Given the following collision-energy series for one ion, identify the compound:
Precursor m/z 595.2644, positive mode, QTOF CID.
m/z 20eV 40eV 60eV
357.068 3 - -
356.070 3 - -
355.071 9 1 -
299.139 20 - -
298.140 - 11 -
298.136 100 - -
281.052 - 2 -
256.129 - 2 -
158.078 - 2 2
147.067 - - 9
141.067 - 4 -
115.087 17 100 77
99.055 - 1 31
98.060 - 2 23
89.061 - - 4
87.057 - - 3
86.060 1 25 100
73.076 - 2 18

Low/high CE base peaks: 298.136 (C14H18F2N3O2+) / 86.060 (C4H8NO+).
1. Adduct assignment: [2M+H]+
2. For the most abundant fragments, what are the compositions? 298.136 C14H18F2N3O2+, 115.087 C5H11N2O+, 99.055 C4H7N2O+, 98.060 C5H8NO+, 86.060 C4H8NO+, 73.076 C3H9N2+
3. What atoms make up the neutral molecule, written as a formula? C14H17F2N3O2
4. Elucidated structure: C(Cc1cc(F)ccc1F)NC(=O)N1CCNC(=O)CC1
